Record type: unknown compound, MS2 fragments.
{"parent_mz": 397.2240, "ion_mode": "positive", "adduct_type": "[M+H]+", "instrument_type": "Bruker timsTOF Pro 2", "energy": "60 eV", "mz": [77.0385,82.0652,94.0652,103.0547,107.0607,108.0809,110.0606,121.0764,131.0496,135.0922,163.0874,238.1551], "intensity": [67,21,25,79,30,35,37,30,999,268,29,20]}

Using [M+H]+, the arithmetic 397.2240 - 1.0073 gives 396.2167 Da for M.
Even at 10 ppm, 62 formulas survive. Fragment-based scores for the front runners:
C15H28N10OS -0.3 ppm, 100%
C19H29FN4O4 -1.4 ppm, 100%
C22H28N4O3 +1.5 ppm, 100%
C17H29ClN8O +3.6 ppm, 100%
Coverage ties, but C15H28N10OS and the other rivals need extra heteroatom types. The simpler C22H28N4O3 is right (+1.5 ppm; RDBE 11).
Diagnostic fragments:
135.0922 C8H11N2+, loss of C14H18N2O3
131.0496 C9H7O+, loss of C13H22N4O2
110.0606 C6H8NO+, loss of C16H21N3O2
108.0809 C7H10N+, loss of C15H19N3O3
107.0607 C6H7N2+, loss of C16H22N2O3
103.0547 C8H7+, loss of C14H22N4O3
77.0385 C6H5+, loss of C16H24N4O3; phenyl
Putative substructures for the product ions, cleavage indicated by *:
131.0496 *Cc1cc2ccccc2o1
107.0607 *C(*)c1cnn(C)c1C
Solution: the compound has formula C22H28N4O3 and SMILES COCCN1C(=O)CC(CNCc2cc3ccccc3o2)C1c1cnn(C)c1C.
